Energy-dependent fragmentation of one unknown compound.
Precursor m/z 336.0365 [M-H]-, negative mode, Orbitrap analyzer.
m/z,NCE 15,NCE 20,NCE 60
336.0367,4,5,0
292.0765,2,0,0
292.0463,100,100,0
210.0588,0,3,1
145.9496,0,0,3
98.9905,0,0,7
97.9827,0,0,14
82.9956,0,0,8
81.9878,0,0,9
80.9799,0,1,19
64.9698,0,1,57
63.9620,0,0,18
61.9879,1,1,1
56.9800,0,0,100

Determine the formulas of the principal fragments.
292.0463 C14H14NO2S2-; 97.9827 C4H2OS-; 80.9799 C4HS-; 64.9698 HO2S-; 63.9620 O2S-
What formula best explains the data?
C15H15NO4S2
Structure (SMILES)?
c1cccc(C2CCCN2S(=O)(=O)c2ccc(C(=O)O)s2)c1
